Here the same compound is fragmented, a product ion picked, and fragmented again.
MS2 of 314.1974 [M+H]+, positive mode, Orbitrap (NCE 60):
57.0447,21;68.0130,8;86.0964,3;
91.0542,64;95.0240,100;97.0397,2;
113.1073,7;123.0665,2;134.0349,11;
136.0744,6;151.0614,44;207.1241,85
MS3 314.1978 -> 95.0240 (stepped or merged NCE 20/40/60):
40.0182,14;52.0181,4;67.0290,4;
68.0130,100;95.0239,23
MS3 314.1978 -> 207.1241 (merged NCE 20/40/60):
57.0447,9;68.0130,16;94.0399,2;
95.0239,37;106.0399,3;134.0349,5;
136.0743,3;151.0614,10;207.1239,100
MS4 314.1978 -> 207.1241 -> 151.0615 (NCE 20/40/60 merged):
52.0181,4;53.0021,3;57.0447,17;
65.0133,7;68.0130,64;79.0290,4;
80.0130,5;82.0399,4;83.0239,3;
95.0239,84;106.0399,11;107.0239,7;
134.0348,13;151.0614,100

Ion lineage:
C17H24N5O+ -(C7H9N)-> C10H15N4O+ -(C4H8)-> C6H7N4O+
1. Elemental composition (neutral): C17H23N5O
2. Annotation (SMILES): CCCCN(C)c1ncc(C(=O)NCc2ccccc2)c(N)n1
3. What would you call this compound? 4-AMINO-N-BENZYL-2-[BUTYL(METHYL)AMINO]PYRIMIDINE-5-CARBOXAMIDE
